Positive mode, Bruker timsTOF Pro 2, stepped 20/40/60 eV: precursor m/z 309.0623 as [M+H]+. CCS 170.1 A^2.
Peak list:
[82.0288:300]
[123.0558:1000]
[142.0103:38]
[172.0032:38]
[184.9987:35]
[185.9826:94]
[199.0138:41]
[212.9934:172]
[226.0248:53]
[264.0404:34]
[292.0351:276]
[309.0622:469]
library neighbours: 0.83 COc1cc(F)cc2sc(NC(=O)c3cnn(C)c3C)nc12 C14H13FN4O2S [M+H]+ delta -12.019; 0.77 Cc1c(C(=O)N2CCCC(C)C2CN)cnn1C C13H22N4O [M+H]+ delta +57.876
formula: C13H10F2N4OS
neutral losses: H3N (ammonia) to 292.0351
smiles: Cc1c(C(=O)Nc2nc3cc(F)c(F)cc3s2)cnn1C
